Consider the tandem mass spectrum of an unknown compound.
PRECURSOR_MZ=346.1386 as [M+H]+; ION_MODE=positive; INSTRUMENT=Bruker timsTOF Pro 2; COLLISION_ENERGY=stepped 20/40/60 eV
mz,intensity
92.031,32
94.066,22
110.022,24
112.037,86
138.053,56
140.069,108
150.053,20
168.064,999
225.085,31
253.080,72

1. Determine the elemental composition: C15H18F3N3O3
2. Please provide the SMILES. c1ccccc1NC(=O)CNC(=O)C1COCCN1CC(F)(F)F
